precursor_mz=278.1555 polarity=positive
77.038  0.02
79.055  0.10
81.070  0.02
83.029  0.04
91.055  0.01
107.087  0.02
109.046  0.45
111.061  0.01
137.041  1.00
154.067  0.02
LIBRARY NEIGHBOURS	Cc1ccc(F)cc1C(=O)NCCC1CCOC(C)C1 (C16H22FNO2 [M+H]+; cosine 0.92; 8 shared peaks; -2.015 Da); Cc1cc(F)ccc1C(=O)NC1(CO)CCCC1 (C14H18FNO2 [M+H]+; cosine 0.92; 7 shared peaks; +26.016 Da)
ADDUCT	[M+H]+
CANDIDATE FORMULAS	C16H20FNO2 (+1.5 ppm), C13H21F2NO3 (-2.6 ppm), C8H19N7O4 (-5.9 ppm), C11H20F5NO (+6.2 ppm); 11 CHNOPSFCl formulas within 10 ppm
FORMULA	C16H20FNO2
RDBE	7
SMILES	C(O)C1C2CCC(C2)C1NC(=O)c1ccc(F)cc1C
INSTRUMENT	Bruker timsTOF Pro 2
COLLISION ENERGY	40 eV
CCS	163.3
